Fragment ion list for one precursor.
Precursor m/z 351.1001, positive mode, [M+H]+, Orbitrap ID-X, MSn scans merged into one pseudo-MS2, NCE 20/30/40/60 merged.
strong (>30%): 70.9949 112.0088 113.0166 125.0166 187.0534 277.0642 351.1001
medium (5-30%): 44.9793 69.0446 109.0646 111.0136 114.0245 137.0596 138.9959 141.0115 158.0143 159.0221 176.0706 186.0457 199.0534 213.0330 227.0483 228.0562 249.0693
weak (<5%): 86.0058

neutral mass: 350.0936
precursor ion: C16H19N2O5S+
fragments: 277.0642 C13H13N2O3S+, 187.0534 C7H11N2O2S+, 125.0166 C5H5N2S+, 113.0166 C4H5N2S+, 112.0088 C4H4N2S+
formula: C16H18N2O5S
groups: ester, amide, methoxy, benzene ring, thiazole
smiles: CCOC(=O)Cc1csc(NC(=O)COc2ccc(OC)cc2)n1
name: ethyl (2-{[(4-methoxyphenoxy)acetyl]amino}-1,3-thiazol-4-yl)acetate
